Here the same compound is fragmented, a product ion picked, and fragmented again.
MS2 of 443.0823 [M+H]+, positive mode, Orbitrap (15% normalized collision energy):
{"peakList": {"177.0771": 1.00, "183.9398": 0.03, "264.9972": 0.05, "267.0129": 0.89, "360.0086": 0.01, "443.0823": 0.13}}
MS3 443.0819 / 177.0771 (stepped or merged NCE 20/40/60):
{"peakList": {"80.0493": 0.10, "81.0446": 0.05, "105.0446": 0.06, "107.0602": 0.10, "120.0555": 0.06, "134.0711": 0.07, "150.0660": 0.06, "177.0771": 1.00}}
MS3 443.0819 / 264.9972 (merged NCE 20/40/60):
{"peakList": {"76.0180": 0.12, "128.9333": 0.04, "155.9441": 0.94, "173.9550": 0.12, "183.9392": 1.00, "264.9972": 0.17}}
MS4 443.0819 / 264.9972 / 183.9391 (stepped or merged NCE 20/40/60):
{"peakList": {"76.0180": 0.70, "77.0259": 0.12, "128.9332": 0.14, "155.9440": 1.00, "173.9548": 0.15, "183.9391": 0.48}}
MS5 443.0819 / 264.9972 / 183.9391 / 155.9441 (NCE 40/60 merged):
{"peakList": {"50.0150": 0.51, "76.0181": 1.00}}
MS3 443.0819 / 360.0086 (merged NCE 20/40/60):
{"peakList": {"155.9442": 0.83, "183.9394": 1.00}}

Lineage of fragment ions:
C19H20BrN6O2+, minus C11H11BrN2O gives C8H9N4O+
C19H20BrN6O2+, minus C8H10N4O gives C11H10BrN2O+, minus C5H7N gives C6H3BrNO+, minus CO gives C5H3BrN+
Formula	C19H19BrN6O2
Smiles	Cn1cc(-c2cnc(OC3CCN(C(=O)c4cncc(Br)c4)CC3)nc2)cn1
